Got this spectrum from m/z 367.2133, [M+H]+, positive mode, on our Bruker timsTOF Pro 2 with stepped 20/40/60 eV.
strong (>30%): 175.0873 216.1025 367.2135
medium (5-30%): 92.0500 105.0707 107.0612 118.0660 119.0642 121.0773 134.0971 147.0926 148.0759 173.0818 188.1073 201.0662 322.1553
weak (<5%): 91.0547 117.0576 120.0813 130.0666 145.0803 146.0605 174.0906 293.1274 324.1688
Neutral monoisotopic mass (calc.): 366.2056. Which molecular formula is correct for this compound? C21H26N4O2. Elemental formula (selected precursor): C21H27N4O2+. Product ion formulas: 322.1553 C19H20N3O2+, 216.1025 C13H14NO2+, 188.1073 C12H14NO+, 175.0873 C10H11N2O+, 147.0926 C9H11N2+, 134.0971 C9H12N+, 118.0660 C8H8N+, 107.0612 C6H7N2+. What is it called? N-{3-[(dimethylamino)methyl]-5-methylphenyl}-1-methyl-5-oxo-2-(pyridin-3-yl)pyrrolidine-3-carboxamide. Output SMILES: Cc1cc(CN(C)C)cc(NC(=O)C2CC(=O)N(C)C2c2cccnc2)c1.
